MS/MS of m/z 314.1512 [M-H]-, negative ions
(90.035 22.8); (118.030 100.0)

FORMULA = C17H21N3O3
FRAGMENTS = 118.030 C7H4NO-, 90.035 C6H4N-
GROUPS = amide; benzene ring
SMILES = CC(=O)NC(CC1CCC1)C(=O)NCc1noc2ccccc12
INSTRUMENT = Bruker timsTOF Pro 2
COLLISION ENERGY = 60 eV
CCS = 177.2
